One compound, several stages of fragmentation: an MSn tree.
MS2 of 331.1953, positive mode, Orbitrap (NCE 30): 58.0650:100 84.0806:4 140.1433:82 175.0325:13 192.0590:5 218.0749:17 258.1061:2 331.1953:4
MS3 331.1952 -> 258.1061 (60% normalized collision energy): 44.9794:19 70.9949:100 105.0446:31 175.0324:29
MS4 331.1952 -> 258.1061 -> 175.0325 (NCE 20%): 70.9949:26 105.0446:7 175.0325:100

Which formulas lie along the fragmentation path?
C18H27N4S+ -(C4H11N)-> C14H16N3S+ -(C5H9N)-> C9H7N2S+
1. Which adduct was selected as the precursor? [M+H]+
2. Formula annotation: C18H26N4S
3. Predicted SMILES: CC1(C)CC(NCc2csc(-c3ccccn3)n2)CC(C)(C)N1
4. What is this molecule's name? 2,2,6,6-tetramethyl-N-{[2-(pyridin-2-yl)-1,3-thiazol-4-yl]methyl}piperidin-4-amine
